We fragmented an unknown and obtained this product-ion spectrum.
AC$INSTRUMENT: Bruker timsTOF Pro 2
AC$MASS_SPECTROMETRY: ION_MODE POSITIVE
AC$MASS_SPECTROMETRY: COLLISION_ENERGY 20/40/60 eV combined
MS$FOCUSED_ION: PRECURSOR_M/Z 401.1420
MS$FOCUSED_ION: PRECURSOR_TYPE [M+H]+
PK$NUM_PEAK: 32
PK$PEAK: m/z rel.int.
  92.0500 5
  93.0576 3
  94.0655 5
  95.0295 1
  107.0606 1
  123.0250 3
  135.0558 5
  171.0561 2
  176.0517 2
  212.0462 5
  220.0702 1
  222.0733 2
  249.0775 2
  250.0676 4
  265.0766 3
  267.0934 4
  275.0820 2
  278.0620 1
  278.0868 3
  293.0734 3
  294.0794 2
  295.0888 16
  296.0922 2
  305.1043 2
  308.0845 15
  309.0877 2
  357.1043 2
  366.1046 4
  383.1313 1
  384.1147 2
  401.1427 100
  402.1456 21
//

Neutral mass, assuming [M+H]+: 401.1420 - 1.0073 = 400.1347 Da.
Elemental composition C23H17FN4O2 (+2.9 ppm, RDBE 17), picked from 159 formulas within 10 ppm.
Going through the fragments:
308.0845 C17H11FN3O2+, loss of C6H7N
295.0888 C17H12FN2O2+, loss of C6H6N2
250.0676 C16H9FNO+, loss of C7H9N3O
212.0462 C11H6N3O2+, loss of C12H12FN
135.0558 C7H7N2O+, loss of C16H11FN2O
94.0655 C6H8N+, loss of C17H10FN3O2
92.0500 C6H6N+, loss of C17H12FN3O2
The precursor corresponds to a C23H17FN4O2 species with structure c1ncccc1CN1C(=O)c2[nH]nc(-c3ccccc3O)c2C1c1ccc(F)cc1.
